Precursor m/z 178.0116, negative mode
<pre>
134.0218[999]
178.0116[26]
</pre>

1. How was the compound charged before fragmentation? [M-H]-
2. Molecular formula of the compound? C6H4F3NO2
3. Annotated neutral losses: CO2 (carbon dioxide) to 134.0218
4. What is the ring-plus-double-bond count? 4
5. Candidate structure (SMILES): O=C(O)c1c[nH]c(C(F)(F)F)c1
6. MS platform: Orbitrap ID-X
7. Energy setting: NCE 30
